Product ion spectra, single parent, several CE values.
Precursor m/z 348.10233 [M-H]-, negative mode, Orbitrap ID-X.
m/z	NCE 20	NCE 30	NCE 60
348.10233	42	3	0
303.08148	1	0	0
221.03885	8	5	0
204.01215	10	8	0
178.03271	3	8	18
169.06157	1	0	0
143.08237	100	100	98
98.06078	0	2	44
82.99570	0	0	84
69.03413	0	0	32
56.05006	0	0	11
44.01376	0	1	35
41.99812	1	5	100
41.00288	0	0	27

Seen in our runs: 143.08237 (C6H11N2O2-) tops the low-energy scan, 41.99812 (CNO-) tops the high-energy scan.
Fragments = 178.03271 C9H8NOS-, 143.08237 C6H11N2O2-, 98.06078 C5H8NO-, 82.99570 C4H3S-, 69.03413 C4H5O-, 56.05006 C3H6N-, 44.01376 CH2NO-, 41.99812 CNO-
Formula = C16H19N3O4S
Smiles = Cc1oc(-c2cccs2)nc1CC(=O)N1CCC(O)(C(N)=O)CC1
